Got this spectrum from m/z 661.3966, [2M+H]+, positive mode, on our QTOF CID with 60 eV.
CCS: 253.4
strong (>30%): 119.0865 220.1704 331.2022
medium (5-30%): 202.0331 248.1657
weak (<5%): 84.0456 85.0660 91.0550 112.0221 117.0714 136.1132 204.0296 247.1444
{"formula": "C19H26N2O3", "precursor_ion": "C38H53N4O6+", "fragments": "331.2022 C19H27N2O3+, 220.1704 C14H22NO+, 119.0865 C9H11+", "rdbe": "8", "smiles": "Cc1ccc(CCN(CC2CCCO2)C(=O)C2CCC(=O)N2)cc1"}
